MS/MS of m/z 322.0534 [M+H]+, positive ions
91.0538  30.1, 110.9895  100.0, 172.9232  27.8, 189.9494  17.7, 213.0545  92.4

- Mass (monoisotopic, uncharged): 321.0460
- What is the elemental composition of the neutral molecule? C18H11NO3S
- Neutral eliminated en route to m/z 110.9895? C13H9NO2
- What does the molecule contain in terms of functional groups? amide, benzene ring, thiophene
- Proposed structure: c1cccc2c(=O)c3ccc(NC(=O)c4cccs4)cc3oc12
- Instrument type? Orbitrap ID-X
- Energy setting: 45% (normalized)
